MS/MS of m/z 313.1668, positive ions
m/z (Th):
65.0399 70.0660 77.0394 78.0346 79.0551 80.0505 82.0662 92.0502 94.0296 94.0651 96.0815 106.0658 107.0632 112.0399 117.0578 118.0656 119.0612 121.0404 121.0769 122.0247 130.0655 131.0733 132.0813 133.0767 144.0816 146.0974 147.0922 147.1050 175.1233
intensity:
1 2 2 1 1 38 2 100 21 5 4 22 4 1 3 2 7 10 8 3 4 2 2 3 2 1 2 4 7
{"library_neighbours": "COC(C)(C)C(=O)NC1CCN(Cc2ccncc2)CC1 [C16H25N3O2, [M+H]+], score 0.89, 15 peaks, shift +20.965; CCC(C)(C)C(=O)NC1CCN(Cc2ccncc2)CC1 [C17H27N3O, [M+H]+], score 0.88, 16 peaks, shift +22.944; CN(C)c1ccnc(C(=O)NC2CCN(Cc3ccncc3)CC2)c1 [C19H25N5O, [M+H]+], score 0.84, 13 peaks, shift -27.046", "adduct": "[M+H]+", "candidate_formulas": "C11H26Cl2N6 (-0.2 ppm), C17H20N4O2 (+2.9 ppm), C17H28OS2 (+4.4 ppm), C12H20F4N4O (+7.0 ppm), C14H26F2O3S (+7.9 ppm); 31 CHNOPSFCl formulas within 10 ppm", "formula": "C17H20N4O2", "smiles": "c1ccnc(C(=O)NC2CCN(Cc3ccncc3)CC2)c1O", "instrument": "Bruker timsTOF Pro 2", "collision_energy": "60 eV", "ccs": "173.8"}
